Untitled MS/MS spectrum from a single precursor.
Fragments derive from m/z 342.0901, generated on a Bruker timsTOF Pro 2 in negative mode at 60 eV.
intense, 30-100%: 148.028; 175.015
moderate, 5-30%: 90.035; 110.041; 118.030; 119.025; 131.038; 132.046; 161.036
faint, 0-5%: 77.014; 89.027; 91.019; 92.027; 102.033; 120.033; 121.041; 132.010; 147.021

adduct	[M-H]-
formula	C17H14FN3O4
smiles	CC(=O)Nc1cc(C(=O)Nc2ccc3c(c2)oc(=O)n3C)ccc1F
